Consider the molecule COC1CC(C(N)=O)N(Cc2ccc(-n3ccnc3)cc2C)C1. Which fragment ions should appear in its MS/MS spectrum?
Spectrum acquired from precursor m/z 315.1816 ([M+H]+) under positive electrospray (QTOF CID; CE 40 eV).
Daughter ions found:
117.0700 ... 9 [C9H9+]; 130.0655 ... 2 [C9H8N+]; 143.0733 ... 2; 144.0812 ... 18; 156.0683 ... 11 [C10H8N2+]; 171.0919 ... 100 [C11H11N2+]; 315.1815 ... 4 [C17H23N4O2+].
